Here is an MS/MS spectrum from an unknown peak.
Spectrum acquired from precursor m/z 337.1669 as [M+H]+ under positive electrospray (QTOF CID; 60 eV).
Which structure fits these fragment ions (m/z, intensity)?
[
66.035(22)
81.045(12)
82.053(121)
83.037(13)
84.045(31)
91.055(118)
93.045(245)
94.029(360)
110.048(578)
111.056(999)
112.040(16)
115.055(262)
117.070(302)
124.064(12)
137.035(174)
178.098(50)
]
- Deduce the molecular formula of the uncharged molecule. C19H20N4O2
- What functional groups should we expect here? nitrile; urea; benzene ring; pyridine
- Any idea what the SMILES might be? N#CCCCOc1cccnc1NC(=O)NC1Cc2ccccc2C1
- Molecule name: 1-[3-(3-cyanopropoxy)pyridin-2-yl]-3-(2,3-dihydro-1H-inden-2-yl)urea
